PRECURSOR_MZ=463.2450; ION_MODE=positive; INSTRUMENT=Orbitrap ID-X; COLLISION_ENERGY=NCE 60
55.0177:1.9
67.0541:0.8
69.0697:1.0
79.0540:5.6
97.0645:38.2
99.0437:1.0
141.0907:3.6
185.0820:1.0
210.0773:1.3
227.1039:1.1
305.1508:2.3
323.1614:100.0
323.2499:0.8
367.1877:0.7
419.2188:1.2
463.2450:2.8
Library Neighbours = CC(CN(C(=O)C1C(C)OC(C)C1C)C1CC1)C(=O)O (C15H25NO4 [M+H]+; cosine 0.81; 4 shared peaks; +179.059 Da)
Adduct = [M+H]+
Formula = C25H30N6O3
Smiles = Nc1ccc(-c2nc(N3CC4CCC(C3)O4)c3cnn(C4CCC5(CC4)OCCO5)c3n2)cc1
